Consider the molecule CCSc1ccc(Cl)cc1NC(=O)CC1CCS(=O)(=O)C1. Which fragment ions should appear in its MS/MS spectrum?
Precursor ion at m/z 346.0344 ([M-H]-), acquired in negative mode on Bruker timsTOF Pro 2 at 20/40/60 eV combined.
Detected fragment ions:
63.962:21[O2S-] 147.986:58[C7H2NOS-] 156.976:200 157.983:165[C6H5ClNS-] 183.963:256[C7H3ClNOS-] 186.015:65[C8H9ClNS-] 254.041:35[C12H13ClNOS-] 280.057:29[C14H15ClNOS-] 282.072:163[C14H17ClNOS-] 318.003:54[C12H13ClNO3S2-] 346.035:999[C14H17ClNO3S2-]
